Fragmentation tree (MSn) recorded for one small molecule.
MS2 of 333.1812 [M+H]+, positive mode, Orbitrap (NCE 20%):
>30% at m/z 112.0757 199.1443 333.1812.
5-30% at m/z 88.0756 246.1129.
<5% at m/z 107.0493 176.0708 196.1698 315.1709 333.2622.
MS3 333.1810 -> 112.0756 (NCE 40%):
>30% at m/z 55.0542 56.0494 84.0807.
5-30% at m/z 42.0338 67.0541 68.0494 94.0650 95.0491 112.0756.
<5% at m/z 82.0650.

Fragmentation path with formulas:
C18H25N2O4+ -(C12H15NO3)-> C6H10NO+
{"formula": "C18H24N2O4", "smiles": "O=C(Cc1cccc(O)c1)N1CCC(C(=O)N2CCOCC2)CC1", "name": "2-(3-hydroxyphenyl)-1-[4-(morpholine-4-carbonyl)piperidin-1-yl]ethan-1-one"}
